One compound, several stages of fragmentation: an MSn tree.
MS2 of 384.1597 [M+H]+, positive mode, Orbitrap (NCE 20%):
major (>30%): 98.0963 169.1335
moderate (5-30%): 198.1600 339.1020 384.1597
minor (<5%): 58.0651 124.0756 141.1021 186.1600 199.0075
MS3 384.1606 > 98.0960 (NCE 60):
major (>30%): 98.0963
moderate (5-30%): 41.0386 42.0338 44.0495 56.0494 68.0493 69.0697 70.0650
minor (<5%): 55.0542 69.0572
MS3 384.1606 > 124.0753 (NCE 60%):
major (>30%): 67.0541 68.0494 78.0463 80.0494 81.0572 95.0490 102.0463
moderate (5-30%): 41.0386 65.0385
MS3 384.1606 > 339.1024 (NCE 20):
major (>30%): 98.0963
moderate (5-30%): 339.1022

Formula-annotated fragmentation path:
C19H28Cl2N3O+ -(C13H16Cl2N2O)-> C6H12N+
C19H28Cl2N3O+ -(C12H18Cl2N2)-> C7H10NO+
C19H28Cl2N3O+ -(C2H7N)-> C17H21Cl2N2O+
What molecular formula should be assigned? C19H27Cl2N3O. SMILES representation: CN(C)CC1CCN(C(=O)NCC2CC2c2ccc(Cl)cc2Cl)CC1.
